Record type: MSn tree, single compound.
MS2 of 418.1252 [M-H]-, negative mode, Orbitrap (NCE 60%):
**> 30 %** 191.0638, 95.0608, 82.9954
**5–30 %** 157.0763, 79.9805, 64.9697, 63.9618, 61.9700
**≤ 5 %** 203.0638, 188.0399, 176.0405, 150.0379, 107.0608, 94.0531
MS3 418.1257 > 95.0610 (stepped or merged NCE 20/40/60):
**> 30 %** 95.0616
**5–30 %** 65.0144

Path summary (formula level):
C20H24N3O3S2- -(C15H17NO3S2)-> C5H7N2-
Formula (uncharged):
C20H25N3O3S2
Candidate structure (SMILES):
COc1ccc(CCS(=O)(=O)NCC(c2ccsc2)n2nc(C)cc2C)cc1
